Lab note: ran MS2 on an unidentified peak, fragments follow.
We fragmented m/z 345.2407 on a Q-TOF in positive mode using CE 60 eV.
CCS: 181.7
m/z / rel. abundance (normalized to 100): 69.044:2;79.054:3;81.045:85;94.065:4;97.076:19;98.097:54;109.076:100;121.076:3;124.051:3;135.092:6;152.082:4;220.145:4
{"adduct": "[M+H]+", "formula": "C18H28N6O", "groups": "urea, pyrazole", "smiles": "C(=O)(NCc1cnn(CC)c1)N1CCCCCC1c1c(C)n[nH]c1C"}
